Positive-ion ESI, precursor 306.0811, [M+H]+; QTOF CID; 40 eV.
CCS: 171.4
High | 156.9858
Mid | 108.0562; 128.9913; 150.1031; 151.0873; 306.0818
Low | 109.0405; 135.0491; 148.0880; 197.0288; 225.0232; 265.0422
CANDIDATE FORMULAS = C15H13ClFN3O (+2.3 ppm), C7H11F4N5O4 (-2.9 ppm), C10H13ClF5N3 (+6.6 ppm), C12H11N5O5 (-7.2 ppm), C8H7F4N9 (-7.3 ppm); 51 CHNOPSFCl formulas within 10 ppm
FORMULA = C15H13ClFN3O
FRAGMENTS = 156.9858 C7H3ClFO+, 150.1031 C8H12N3+, 128.9913 C6H3ClF+
GROUPS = amide, benzene ring, pyrimidine, aryl fluoride, aryl chloride
SMILES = O=C(Nc1cnc(CC2CC2)nc1)c1cc(F)ccc1Cl
NAME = 2-chloro-N-[2-(cyclopropylmethyl)pyrimidin-5-yl]-5-fluorobenzamide
